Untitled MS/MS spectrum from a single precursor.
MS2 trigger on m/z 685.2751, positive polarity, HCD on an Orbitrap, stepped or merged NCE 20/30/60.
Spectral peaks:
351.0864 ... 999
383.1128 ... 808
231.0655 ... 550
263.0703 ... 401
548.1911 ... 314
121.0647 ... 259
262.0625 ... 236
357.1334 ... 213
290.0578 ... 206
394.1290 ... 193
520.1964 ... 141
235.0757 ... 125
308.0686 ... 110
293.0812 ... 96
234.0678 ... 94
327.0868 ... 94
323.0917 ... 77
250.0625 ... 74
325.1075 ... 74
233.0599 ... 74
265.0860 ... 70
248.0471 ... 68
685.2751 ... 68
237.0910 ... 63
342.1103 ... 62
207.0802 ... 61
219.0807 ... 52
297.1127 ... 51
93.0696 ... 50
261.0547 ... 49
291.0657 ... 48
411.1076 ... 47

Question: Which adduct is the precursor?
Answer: [M+H]+
Question: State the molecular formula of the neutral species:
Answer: C38H40N2O10
Question: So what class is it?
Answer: Lignans, neolignans and related compounds > Aryltetralin lignans
Question: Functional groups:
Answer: amide; phenol; methoxy; benzene ring
Question: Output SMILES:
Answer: COc1cc(C2c3c(cc(OC)c(O)c3OC)C=C(C(=O)NCCc3ccc(O)cc3)C2C(=O)NCCc2ccc(O)cc2)cc(OC)c1O
Question: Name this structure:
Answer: C38H40N2O10
Question: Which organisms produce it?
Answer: Monascus pilosus, Litsea hypophaea
